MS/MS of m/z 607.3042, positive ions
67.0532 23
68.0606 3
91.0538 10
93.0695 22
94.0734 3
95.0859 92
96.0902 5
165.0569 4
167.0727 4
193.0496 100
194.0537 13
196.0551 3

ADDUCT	[2M+H]+
FORMULA	C17H21NO4
PRECURSOR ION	C34H43N2O8+
FRAGMENTS	193.0496 C10H9O4+; 95.0859 C7H11+; 67.0532 C5H7+
SMILES	COc1cc(C(=O)NC(C2CC2)C2CC2)cc2c1OCCO2
INSTRUMENT	Bruker timsTOF Pro 2
COLLISION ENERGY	60 eV
CCS	244.1
